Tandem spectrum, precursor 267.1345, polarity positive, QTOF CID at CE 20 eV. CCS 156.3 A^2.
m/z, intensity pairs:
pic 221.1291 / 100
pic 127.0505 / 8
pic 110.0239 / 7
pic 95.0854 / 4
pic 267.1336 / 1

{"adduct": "[M+H]+", "formula": "C13H18N2O4", "smiles": "Cc1ocnc1C(=O)NC1(C(=O)O)CCC(C)CC1"}
